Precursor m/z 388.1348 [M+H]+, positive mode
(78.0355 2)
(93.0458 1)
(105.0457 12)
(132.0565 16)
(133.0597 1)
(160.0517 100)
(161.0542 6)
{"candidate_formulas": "C21H19F2NO4 (-1.8 ppm), C19H19ClFN5O (+3.4 ppm), C12H24ClFN5O4P (+9.5 ppm), C12H23F6N3S2 (+9.7 ppm); 118 CHNOPSFCl formulas within 10 ppm", "formula": "C19H19ClFN5O", "groups": "amide, tertiary amine, benzene ring, piperazine, pyrazole, pyrimidine, aryl fluoride", "smiles": "c1(C)ccn2ncc(C(=O)N3CCN(Cc4c(F)cccc4Cl)CC3)c2n1", "instrument": "Bruker timsTOF Pro 2", "collision_energy": "60 eV", "ccs": "191.7"}
